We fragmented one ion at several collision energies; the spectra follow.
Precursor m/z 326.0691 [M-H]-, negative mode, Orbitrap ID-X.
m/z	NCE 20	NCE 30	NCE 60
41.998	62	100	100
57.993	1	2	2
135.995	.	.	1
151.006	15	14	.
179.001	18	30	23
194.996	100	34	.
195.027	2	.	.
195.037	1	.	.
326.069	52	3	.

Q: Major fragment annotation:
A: 41.998 CNO-
Q: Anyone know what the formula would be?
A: C17H14ClN3O2
Q: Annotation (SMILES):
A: c1(Cl)cccc(C(=O)Nc2nonc2-c2ccc(C)c(C)c2)c1
Q: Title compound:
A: 3-chloro-N-[4-(3,4-dimethylphenyl)-1,2,5-oxadiazol-3-yl]benzamide
